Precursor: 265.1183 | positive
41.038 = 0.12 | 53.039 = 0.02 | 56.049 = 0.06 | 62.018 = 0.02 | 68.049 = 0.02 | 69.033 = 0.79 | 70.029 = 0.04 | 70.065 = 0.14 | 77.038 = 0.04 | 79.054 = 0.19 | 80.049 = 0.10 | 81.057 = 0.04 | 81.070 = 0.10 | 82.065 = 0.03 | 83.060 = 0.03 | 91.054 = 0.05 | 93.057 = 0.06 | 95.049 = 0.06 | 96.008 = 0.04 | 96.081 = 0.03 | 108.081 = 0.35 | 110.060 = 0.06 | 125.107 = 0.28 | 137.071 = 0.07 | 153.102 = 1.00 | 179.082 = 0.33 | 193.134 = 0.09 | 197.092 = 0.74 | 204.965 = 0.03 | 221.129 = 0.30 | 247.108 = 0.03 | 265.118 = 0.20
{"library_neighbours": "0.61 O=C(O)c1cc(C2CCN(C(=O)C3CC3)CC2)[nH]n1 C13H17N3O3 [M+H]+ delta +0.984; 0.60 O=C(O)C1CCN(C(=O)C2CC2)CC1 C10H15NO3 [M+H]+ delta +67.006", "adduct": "[M+H]+", "formula": "C13H16N2O4", "fragments": "197.092 C9H13N2O3+; 153.102 C8H13N2O+; 69.033 C4H5O+", "smiles": "O=C(C1CC1)N1CCCC(c2ocnc2C(=O)O)C1", "instrument": "Orbitrap ID-X, MSn scans merged into one pseudo-MS2", "collision_energy": "merged NCE 20/30/40/60"}
